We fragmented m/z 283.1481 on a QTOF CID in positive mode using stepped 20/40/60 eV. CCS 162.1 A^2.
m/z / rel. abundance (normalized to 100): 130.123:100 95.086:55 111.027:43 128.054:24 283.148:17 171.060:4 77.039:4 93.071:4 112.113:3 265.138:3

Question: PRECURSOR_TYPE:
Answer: [M+H]+
Question: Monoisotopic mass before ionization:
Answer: 282.1402
Question: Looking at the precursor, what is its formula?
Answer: C14H23N2O2S+
Question: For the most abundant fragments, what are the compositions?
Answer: 171.060 C7H11N2OS+, 130.123 C7H16NO+, 128.054 C6H10NS+, 111.027 C6H7S+, 95.086 C7H11+
Question: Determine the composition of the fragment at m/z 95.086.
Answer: C7H11+
Question: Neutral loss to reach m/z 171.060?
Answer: C7H12O
Question: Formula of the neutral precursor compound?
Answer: C14H22N2O2S
Question: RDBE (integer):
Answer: 5
Question: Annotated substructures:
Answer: alcohol, urea, thiophene
Question: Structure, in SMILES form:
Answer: O=C(NCCc1cccs1)NC1CCCCC1CO
Question: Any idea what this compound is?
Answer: 1-[2-(hydroxymethyl)cyclohexyl]-3-[2-(thiophen-2-yl)ethyl]urea
